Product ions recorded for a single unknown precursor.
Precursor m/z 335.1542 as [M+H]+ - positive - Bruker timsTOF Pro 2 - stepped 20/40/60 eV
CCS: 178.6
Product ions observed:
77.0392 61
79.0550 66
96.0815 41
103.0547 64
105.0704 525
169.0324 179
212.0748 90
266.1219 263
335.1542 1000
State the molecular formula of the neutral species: C16H22N4O2S. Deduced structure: Cc1ccc(S(=O)(=O)N2CCCC(Cn3cncn3)C2)cc1C.
